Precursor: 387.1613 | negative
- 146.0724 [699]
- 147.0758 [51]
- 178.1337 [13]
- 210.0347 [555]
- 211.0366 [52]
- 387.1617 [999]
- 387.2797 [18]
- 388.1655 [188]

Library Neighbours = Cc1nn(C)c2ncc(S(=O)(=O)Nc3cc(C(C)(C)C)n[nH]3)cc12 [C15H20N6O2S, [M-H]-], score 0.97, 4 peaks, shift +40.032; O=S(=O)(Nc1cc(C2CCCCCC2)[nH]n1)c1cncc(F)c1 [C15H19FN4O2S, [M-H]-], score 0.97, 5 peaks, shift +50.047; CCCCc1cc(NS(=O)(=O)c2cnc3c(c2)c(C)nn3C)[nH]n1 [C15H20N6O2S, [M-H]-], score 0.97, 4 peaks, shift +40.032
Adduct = [M-H]-
Neutral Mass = 388.1681
Formula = C18H24N6O2S
Fragments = 146.0724 C8H8N3-
Groups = sulfonamide; pyridine; pyrazole
Smiles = Cc1nn(C)c2ncc(S(=O)(=O)Nc3cc(CC4CCCCC4)n[nH]3)cc12
Instrument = Bruker timsTOF Pro 2
Collision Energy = stepped 20/40/60 eV
Ccs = 196.8
